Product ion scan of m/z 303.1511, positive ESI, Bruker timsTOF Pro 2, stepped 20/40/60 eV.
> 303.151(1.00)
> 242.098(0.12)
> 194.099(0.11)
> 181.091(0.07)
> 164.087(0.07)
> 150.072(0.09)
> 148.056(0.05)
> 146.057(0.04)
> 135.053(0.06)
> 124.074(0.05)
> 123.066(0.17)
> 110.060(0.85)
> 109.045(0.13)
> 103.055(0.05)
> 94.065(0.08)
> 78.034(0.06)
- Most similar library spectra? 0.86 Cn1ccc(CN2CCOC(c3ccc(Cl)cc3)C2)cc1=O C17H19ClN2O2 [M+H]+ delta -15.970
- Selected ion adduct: [M+H]+
- So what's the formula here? C17H19FN2O2
- Major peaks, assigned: 242.098 C15H13FNO+; 194.099 C11H13FNO+; 181.091 C10H12FNO+; 164.087 C10H11FN+; 150.072 C9H9FN+; 110.060 C6H8NO+; 109.045 C7H6F+; 94.065 C6H8N+
- Can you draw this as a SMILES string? Cn1ccc(CN2CCOC(c3ccc(F)cc3)C2)cc1=O
